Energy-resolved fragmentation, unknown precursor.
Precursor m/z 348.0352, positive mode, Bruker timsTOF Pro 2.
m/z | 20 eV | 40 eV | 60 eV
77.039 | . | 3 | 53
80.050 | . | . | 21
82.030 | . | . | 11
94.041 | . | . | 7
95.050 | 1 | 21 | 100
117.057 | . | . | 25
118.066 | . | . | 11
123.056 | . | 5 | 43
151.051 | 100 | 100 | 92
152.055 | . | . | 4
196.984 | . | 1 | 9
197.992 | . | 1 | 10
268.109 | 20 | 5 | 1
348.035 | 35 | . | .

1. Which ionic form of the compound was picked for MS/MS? [M+H]+
2. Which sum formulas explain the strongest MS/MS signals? 268.109 C15H14N3O2+; 151.051 C7H7N2O2+; 123.056 C6H7N2O+; 118.066 C8H8N+; 117.057 C8H7N+; 77.039 C6H5+
3. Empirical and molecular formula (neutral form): C15H14BrN3O2
4. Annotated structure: Cc1n[nH]c(=O)c(C(=O)N2CCc3ccc(Br)cc32)c1C
